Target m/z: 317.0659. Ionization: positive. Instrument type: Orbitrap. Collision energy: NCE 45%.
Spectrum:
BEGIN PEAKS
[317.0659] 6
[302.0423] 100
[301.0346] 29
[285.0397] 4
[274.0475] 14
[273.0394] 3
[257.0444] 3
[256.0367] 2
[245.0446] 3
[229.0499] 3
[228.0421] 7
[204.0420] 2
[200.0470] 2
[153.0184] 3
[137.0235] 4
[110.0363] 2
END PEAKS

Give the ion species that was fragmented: [M+H]+
Peak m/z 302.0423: C15H10O7+
Which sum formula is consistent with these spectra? C16H12O7
Natural-product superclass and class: Shikimates and Phenylpropanoids / Flavonoids
Output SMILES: COc1c(-c2ccc(O)c(O)c2)oc2cc(O)cc(O)c2c1=O
Compound: 3-O-Methylquercetin
